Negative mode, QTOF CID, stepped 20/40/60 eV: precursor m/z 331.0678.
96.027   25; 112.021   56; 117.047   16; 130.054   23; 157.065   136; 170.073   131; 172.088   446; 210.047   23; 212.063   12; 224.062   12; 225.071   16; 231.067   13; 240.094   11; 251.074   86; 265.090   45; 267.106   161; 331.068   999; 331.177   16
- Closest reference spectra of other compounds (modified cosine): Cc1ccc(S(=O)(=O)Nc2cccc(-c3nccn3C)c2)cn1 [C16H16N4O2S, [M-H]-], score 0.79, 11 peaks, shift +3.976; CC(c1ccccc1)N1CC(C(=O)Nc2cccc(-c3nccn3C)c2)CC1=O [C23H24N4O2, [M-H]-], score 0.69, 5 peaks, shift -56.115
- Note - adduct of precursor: [M-H]-
- Which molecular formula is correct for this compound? C15H13FN4O2S
- Ion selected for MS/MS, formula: C15H12FN4O2S-
- Double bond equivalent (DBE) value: 11
- Enter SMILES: Cn1ccnc1-c1cccc(NS(=O)(=O)c2cncc(F)c2)c1
